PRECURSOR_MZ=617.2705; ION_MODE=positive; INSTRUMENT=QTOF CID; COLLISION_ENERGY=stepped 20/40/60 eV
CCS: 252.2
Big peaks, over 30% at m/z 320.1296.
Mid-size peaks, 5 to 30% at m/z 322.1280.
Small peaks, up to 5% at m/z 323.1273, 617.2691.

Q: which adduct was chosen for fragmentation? [2M+Na]+
Candidate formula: C15H23NO3S
Precursor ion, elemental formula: C30H46N2NaO6S2+
